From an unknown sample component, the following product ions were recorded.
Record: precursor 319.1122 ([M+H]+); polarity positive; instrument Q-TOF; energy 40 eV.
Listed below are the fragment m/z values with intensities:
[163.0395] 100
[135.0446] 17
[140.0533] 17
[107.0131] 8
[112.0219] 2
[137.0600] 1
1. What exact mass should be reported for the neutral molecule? 318.1038
2. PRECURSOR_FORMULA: C16H19N2O3S+
3. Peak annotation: 163.0395 C9H7O3+, 140.0533 C7H10NS+, 135.0446 C8H7O2+, 107.0131 C6H3O2+
4. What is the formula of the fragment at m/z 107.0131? C6H3O2+
5. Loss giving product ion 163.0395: C7H12N2S
6. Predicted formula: C16H18N2O3S
7. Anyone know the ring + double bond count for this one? 9
8. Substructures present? amide; benzene ring; thiazole
9. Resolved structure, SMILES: O=C(NC(CC)c1nc(C)cs1)c1ccc2c(c1)OCCO2
